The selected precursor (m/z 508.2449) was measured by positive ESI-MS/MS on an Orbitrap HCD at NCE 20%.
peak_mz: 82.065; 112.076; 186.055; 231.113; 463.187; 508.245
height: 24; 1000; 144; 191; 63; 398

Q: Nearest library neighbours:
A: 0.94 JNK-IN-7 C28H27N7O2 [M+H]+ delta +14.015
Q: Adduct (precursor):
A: [M+H]+
Q: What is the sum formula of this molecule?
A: C29H29N7O2
Q: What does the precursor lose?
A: C2H7N (dimethylamine or ethylamine) to 463.187
Q: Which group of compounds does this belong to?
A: Benzene and substituted derivatives / Anilides
Q: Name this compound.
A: JNK-IN-8
Q: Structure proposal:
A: Cc1cc(NC(=O)c2cccc(NC(=O)C=CCN(C)C)c2)ccc1Nc1nccc(-c2cccnc2)n1
